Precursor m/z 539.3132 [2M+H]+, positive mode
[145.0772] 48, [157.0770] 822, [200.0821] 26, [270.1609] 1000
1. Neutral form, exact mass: 269.1528
2. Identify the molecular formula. C16H19N3O
3. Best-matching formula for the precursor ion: C32H39N6O2+
4. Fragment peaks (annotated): 270.1609 C16H20N3O+, 157.0770 C10H9N2+, 145.0772 C9H9N2+
5. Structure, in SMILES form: CC1(CC(=O)NCc2ccc(-c3c[nH]cn3)cc2)CC1
6. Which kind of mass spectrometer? Bruker timsTOF Pro 2
7. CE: stepped 20/40/60 eV
8. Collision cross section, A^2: 234.1
